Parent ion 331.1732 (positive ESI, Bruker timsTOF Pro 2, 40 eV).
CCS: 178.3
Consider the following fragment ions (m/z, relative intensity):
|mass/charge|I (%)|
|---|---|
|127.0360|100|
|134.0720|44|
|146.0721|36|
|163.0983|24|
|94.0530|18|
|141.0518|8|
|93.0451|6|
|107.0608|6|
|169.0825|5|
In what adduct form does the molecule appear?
[M+H]+
Formula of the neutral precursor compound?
C18H20F2N4
So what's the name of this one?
[1-(3,4-difluorophenyl)-2-methylpropyl](2-{[1,2,4]triazolo[4,3-a]pyridin-3-yl}ethyl)amine
Connectivity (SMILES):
CC(C)C(NCCc1nnc2ccccn12)c1ccc(F)c(F)c1
